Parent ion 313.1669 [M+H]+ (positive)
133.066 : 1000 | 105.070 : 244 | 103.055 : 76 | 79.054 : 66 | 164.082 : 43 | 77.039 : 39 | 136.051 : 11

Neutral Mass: 312.1586
Formula: C17H20N4O2
Fragments: 164.082 C8H10N3O+, 133.066 C9H9O+, 105.070 C8H9+, 103.055 C8H7+, 79.054 C6H7+, 77.039 C6H5+
Diagnostic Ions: 77.039 = phenyl
Smiles: CCc1ccc(C(=O)NC2CCN(c3cnn(C)c3)C2=O)cc1
Instrument: Bruker timsTOF Pro 2
Collision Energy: 40 eV
Ccs: 180.2
